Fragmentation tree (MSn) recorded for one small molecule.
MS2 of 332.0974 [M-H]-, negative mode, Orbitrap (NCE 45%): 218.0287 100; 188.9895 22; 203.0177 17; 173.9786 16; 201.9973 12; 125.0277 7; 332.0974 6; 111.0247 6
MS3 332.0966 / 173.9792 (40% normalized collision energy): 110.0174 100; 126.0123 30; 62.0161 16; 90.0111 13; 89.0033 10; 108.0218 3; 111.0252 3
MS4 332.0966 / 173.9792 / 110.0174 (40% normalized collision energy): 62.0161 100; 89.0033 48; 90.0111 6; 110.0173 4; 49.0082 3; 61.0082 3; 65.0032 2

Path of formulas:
C14H19FNO5S-, minus C8H16NO2 gives C6H3FO3S-, minus O2S gives C6H3FO-
formula: C14H20FNO5S
smiles: CCOc1ccc(S(=O)(=O)NCC2(O)CCOCC2)cc1F
